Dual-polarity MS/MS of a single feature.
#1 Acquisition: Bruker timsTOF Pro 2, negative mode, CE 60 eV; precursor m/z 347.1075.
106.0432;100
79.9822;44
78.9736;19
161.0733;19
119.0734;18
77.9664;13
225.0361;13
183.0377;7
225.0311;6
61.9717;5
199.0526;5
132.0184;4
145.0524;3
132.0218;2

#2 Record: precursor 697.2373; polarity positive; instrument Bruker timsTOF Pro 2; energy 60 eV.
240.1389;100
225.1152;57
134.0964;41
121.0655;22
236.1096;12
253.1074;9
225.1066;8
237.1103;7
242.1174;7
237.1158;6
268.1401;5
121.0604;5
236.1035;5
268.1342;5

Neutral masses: 348.1148 from 347.1075 as [M-H]-, 348.1150 from 697.2373 as [2M+H]+.
formula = C17H20N2O4S
fragments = from the [2M+H]+ precursor, 268.1342 C17H18NO2+, 240.1389 C16H18NO+, 134.0964 C9H12N+, 121.0655 C8H9O+
smiles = COc1ccccc1CC(=O)Nc1cc(S(N)(=O)=O)cc(C)c1C
